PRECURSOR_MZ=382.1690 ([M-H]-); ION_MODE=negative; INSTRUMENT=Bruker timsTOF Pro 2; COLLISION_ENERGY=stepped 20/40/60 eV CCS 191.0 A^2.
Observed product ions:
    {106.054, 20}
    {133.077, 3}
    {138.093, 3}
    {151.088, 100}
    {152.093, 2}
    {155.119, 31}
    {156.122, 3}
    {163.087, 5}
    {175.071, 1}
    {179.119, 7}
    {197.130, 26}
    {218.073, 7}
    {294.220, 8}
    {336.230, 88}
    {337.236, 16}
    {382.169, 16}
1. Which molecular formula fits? C20H22FN5O2
2. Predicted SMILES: Cc1c(C(=O)NCC2CCCOC2c2cn[nH]c2)cnn1-c1ccc(F)cc1
